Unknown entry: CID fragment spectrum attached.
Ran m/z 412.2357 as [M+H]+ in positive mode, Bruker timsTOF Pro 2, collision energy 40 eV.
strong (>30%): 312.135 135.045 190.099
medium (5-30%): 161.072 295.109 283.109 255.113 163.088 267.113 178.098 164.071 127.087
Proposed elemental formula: C22H29N5O3
Molecular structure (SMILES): CN1CCN(C(=O)c2cnn3c2CC(CNCc2cccc4c2OCO4)CC3)CC1
